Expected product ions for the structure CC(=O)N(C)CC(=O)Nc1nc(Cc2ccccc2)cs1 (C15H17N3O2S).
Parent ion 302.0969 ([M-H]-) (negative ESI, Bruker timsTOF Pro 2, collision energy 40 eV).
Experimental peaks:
97.0161	47	C4H3NO2-
97.9951	452	C3H2N2S-
112.0520	776
128.0493	33
128.0527	36
136.0510	59
154.0621	91
168.0245	22	C6H6N3OS-
169.0318	999
174.0383	60	C10H8NS-
189.0489	112	C10H9N2S-
189.0544	22
260.0874	57	C13H14N3OS-
CCS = 179.3
